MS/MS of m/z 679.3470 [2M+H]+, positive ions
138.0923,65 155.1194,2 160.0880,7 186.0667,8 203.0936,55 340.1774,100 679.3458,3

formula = C18H21N5O2
fragments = 340.1774 C18H22N5O2+; 203.0936 C10H11N4O+; 186.0667 C10H8N3O+; 160.0880 C9H10N3+; 138.0923 C8H12NO+
rdbe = 11
groups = lactam; urea; benzene ring; pyrazole
name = rac-1-[(3aR,7aS)-2-oxo-octahydro-1H-indol-3a-yl]-3-(1-phenyl-1H-pyrazol-4-yl)urea
smiles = O=C1CC2(NC(=O)Nc3cnn(-c4ccccc4)c3)CCCCC2N1
instrument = Bruker timsTOF Pro 2
collision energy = 20/40/60 eV combined
ccs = 256.9
